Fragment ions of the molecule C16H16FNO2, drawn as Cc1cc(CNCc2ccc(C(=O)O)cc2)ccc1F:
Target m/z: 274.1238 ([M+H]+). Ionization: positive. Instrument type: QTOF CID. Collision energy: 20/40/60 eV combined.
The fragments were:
123.0608:999 <C8H8F+>|77.0387:141 <C6H5+>|103.0545:94 <C8H7+>|97.0449:27 <C6H6F+>
